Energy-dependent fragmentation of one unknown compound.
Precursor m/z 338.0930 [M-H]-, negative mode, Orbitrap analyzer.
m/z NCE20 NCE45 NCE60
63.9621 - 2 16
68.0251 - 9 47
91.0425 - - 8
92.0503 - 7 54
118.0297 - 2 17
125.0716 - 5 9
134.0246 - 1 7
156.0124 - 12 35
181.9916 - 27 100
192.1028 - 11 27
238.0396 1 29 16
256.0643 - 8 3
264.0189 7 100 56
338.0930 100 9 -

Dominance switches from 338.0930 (C13H16N5O4S-) to 181.9916 (C7H4NO3S-) across the collision energy range.
Note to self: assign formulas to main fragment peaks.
264.0189 C9H6N5O3S-; 238.0396 C8H8N5O2S-; 192.1028 C11H14NO2-; 181.9916 C7H4NO3S-; 156.0124 C6H6NO2S-; 118.0297 C7H4NO-; 92.0503 C6H6N-; 68.0251 C2H2N3-
Formula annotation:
C13H17N5O4S
Putative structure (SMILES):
CCCCOC(=O)Nc1ccc(S(=O)(=O)Nn2cnnc2)cc1
